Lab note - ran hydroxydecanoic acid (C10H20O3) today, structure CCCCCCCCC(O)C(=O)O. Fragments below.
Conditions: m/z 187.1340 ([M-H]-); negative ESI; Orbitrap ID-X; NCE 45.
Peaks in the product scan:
55.0183 (3), 113.0966 (2), 139.1120 (12), 141.1277 (100), 169.1225 (2), 187.1330 (4)
